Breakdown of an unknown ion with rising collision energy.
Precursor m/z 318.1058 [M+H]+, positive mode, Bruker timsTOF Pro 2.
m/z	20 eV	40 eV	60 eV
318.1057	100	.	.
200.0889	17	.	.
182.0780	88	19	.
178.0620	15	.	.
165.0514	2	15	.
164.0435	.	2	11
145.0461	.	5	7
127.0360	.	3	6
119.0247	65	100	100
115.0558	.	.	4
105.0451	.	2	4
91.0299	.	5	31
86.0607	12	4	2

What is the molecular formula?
C16H13F2N3O2
Structural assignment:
N#Cc1cc(C(=O)N2CC(O)CC2c2cc(F)ccc2F)c[nH]1
